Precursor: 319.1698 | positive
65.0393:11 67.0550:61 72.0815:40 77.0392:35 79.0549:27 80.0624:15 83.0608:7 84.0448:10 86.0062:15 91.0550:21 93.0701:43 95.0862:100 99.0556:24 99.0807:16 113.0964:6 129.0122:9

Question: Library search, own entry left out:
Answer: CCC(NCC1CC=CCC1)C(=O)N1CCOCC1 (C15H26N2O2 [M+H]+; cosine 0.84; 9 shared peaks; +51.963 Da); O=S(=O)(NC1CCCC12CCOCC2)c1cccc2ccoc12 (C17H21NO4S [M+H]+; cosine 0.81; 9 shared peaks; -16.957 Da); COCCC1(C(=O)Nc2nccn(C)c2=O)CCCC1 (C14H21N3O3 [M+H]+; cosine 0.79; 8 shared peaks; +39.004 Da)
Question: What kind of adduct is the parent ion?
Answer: [M+H]+
Question: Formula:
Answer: C14H26N2O4S
Question: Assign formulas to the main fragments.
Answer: 99.0807 C6H11O+, 99.0556 C4H7N2O+, 95.0862 C7H11+, 93.0701 C7H9+, 79.0549 C6H7+, 77.0392 C6H5+, 72.0815 C4H10N+, 67.0550 C5H7+
Question: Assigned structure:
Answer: CC(C)N1CCC(NS(=O)(=O)CC2OCCC2(C)C)C1=O
Question: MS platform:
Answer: Bruker timsTOF Pro 2
Question: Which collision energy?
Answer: 60 eV
